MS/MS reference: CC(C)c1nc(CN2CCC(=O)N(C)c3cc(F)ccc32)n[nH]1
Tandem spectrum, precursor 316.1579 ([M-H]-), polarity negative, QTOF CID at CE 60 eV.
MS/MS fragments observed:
strong (>30%): 120.0257 [C7H3FN-] 135.0367 [C7H4FN2-] 149.0524 [C8H6FN2-] 150.0231 173.0523 [C10H6FN2-]
medium (5-30%): 95.0299 [C6H4F-] 165.0468 [C8H6FN2O-] 175.0675 [C10H8FN2-]
